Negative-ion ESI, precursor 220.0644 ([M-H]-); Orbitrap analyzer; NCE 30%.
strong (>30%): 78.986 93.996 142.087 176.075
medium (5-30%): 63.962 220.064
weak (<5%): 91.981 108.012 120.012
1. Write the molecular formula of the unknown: C8H15NO4S
2. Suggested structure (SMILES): CS(=O)(=O)N1CCC(CC(=O)O)CC1
